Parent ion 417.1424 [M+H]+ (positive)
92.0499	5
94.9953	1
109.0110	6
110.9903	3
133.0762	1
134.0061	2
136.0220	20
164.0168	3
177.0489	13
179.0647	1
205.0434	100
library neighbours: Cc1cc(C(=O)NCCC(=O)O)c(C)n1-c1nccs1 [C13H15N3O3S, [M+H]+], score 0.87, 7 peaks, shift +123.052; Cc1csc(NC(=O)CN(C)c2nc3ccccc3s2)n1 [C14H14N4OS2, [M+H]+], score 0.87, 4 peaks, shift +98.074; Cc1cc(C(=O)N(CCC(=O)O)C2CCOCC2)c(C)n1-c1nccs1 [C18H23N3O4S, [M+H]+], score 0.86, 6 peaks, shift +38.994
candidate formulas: C13H21F4N6O3P (+0.6 ppm), C20H24N4O2S2 (+2.5 ppm), C11H22ClF5N6O3 (-2.6 ppm), C16H21F5N2O5 (-4.7 ppm); 201 CHNOPSFCl formulas within 10 ppm
formula: C20H24N4O2S2
smiles: Cc1nc(C)c2c(C)c(C(=O)NCC(c3cccs3)N3CCOCC3)sc2n1
name: 2,4,5-trimethyl-N-[2-(morpholin-4-yl)-2-(thiophen-2-yl)ethyl]thieno[2,3-d]pyrimidine-6-carboxamide
instrument: Bruker timsTOF Pro 2
collision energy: 60 eV
ccs: 199.8
